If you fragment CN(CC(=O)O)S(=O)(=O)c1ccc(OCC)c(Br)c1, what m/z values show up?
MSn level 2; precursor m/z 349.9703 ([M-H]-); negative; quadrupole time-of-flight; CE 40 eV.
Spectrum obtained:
78.9194; 100 "Br-" | 154.9490; 9 "C6H4Br-" | 170.9447; 76 "C6H4BrO-" | 233.8990; 5 | 262.9379; 38 "C8H8BrO3S-"
CCS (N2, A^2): 169.3
